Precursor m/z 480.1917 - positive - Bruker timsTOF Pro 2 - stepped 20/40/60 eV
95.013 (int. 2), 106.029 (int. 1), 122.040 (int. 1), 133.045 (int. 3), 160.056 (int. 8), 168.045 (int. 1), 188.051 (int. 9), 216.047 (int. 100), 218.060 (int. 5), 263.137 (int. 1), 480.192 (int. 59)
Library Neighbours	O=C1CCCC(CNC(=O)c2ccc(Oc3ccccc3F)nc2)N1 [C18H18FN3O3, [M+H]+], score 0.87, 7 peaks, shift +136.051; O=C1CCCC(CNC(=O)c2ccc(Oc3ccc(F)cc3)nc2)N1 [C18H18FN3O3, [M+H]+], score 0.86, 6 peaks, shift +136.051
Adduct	[M+H]+
Candidate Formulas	C14H35ClN7O5PS (-0.5 ppm), C24H25F4N3O3 (+2.5 ppm), C13H33N7O8S2 (+2.5 ppm), C27H30NO5P (-3.6 ppm), C32H27ClFN (+5.9 ppm); 247 CHNOPSFCl formulas within 10 ppm
Formula	C24H25F4N3O3
Groups	amide, benzene ring, pyridine, piperidine, trifluoromethyl, aryl fluoride
Smiles	O=C(c1ccc(Oc2ccccc2F)nc1)N1CCC(C2CCCN(C(=O)C(F)(F)F)C2)CC1
